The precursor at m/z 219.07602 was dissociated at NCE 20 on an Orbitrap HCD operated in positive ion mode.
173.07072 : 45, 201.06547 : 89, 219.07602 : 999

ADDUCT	[M+H]+
FORMULA	C11H10N2O3
FRAGMENTS	201.06547 C11H9N2O2+; 173.07072 C10H9N2O+
NEUTRAL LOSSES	H2O (water) to 201.06547, CH2O2 (formic acid (or H2O + CO)) to 173.07072
SMILES	c1ccc(C(=O)O)cc1Oc1nccn1C
